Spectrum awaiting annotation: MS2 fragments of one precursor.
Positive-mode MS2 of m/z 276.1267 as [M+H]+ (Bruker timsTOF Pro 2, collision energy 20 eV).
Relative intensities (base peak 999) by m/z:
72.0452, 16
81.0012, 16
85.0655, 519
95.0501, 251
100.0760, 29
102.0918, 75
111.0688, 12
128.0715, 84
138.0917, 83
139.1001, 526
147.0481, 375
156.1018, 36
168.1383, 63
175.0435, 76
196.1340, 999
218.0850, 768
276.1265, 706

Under [M+H]+, neutral M equals 276.1267 - 1.0073 = 275.1194 Da.
18 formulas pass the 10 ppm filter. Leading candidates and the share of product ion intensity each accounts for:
C10H15F2N5O2 +0.2 ppm, 80%
C12H21NO4S +1.1 ppm, 100%
C12H18FNO5 +9.2 ppm, 89%
The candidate C12H21NO4S wins on explained fragment intensity; error +1.1 ppm, RDBE 3.
Major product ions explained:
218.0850 C9H16NO3S+, loss of C3H6O
196.1340 C11H18NO2+, loss of CH4O2S
175.0435 C7H11O3S+, loss of C5H11NO
147.0481 C6H11O2S+, loss of C6H11NO2
139.1001 C8H13NO+, loss of C4H9O3S
138.0917 C8H12NO+, loss of C4H10O3S
128.0715 C6H10NO2+, loss of C6H12O2S
95.0501 C6H7O+, loss of C6H15NO3S
85.0655 C5H9O+, loss of C7H13NO3S
Assign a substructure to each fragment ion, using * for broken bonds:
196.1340 *C1(C(=O)N2CCOCC2C)CCCC1
175.0435 *C(=O)C1(S(C)(=O)=O)CCCC1
147.0481 *C1(S(C)(=O)=O)CCCC1
128.0715 *C(=O)N1CCOCC1C
Conclusion: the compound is C(=O)(N1CCOCC1C)C1(S(C)(=O)=O)CCCC1, formula C12H21NO4S.
